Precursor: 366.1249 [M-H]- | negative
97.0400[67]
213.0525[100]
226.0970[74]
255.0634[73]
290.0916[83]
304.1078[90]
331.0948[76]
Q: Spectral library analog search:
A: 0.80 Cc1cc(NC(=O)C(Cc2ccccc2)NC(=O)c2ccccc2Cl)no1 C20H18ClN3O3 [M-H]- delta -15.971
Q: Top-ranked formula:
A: C20H18FN3O3
Q: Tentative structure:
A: Cc1cc(NC(=O)C(Cc2ccccc2)NC(=O)c2ccccc2F)no1
Q: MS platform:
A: Orbitrap ID-X
Q: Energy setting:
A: 20% (normalized)
